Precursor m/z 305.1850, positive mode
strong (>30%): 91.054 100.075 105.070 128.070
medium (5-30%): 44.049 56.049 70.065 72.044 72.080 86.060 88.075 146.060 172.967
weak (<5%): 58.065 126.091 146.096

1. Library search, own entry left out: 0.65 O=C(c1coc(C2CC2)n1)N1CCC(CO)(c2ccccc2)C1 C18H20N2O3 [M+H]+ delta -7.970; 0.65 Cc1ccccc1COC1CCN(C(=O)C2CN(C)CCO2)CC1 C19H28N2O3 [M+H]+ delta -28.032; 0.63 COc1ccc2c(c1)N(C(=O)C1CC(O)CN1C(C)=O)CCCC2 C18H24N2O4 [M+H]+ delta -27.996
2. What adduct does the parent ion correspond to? [M+H]+
3. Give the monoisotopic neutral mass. 304.1787
4. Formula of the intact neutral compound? C17H24N2O3
5. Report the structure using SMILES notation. CCN1CCOC(CC(=O)Nc2ccc(C(C)C)cc2)C1=O
6. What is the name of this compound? 2-(4-ethyl-3-oxo-2-morpholinyl)-N-(4-isopropylphenyl)acetamide
7. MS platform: Orbitrap ID-X
8. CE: 60% (normalized)
